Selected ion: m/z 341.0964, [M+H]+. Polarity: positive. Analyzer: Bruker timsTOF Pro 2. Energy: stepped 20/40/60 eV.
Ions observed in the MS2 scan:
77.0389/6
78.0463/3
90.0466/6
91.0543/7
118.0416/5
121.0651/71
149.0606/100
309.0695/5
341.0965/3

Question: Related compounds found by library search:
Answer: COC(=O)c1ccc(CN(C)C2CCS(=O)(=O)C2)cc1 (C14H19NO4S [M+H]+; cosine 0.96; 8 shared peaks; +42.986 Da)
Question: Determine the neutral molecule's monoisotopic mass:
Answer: 340.0882
Question: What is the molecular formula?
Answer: C18H16N2O3S
Question: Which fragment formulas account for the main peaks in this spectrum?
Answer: 149.0606 C9H9O2+; 121.0651 C8H9O+; 91.0543 C7H7+; 90.0466 C7H6+; 77.0389 C6H5+
Question: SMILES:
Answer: COC(=O)c1ccc(CSc2nnc(Cc3ccccc3)o2)cc1
